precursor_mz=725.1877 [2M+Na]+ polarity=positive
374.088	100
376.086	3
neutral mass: 351.0986
formula: C16H18ClN3O4
rdbe: 9
instrument: Bruker timsTOF Pro 2
collision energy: 20 eV
ccs: 250.8
